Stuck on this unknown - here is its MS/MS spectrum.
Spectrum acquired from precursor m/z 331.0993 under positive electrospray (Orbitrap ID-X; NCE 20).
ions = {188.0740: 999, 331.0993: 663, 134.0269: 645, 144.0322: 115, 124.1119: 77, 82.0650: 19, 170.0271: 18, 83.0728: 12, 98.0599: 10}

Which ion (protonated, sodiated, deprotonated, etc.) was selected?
[M+H]+
So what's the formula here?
C13H19ClN4O2S
Which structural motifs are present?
aniline nitrogen; sulfonamide; piperidine; pyrimidine; aryl chloride
2D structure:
CN(c1ncc(Cl)cn1)C1CCN(S(=O)(=O)C2CC2)CC1
